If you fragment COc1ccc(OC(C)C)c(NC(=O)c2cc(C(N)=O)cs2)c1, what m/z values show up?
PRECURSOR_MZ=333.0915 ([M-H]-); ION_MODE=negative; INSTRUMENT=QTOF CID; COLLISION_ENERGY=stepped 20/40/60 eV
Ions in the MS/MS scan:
data:
  82.9960: 141  # C4H3S-
  126.0021: 999  # C5H4NOS-
  149.0123: 63
  164.0348: 32  # C8H6NO3-
  275.0134: 93  # C12H7N2O4S-
  290.0363: 70  # C13H10N2O4S-
  291.0455: 58  # C13H11N2O4S-
  333.0923: 395  # C16H17N2O4S-
